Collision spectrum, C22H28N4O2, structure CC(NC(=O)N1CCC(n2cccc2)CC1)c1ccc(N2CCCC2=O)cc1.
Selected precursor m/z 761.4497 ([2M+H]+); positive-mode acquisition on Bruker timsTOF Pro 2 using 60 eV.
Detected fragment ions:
abundant [over 30%]: 188.1074 [C12H14NO+]. less abundant [5 to 30%]: 177.1024 [C10H13N2O+] 82.0654 [C5H8N+]. low abundance [up to 5%]: 162.0923 [C10H12NO+] 118.0665 [C8H8N+].
